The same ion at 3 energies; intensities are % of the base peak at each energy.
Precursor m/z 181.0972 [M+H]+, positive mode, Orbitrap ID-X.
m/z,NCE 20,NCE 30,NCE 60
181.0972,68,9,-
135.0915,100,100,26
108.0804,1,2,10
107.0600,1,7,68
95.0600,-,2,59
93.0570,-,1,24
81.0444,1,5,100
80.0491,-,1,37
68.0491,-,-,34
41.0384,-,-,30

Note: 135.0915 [C8H11N2+] is the top peak at low CE, replaced by 81.0444 [C4H5N2+] once the energy is high.
1. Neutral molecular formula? C9H12N2O2
2. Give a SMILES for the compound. CC(C(=O)O)n1ccc(C2CC2)n1
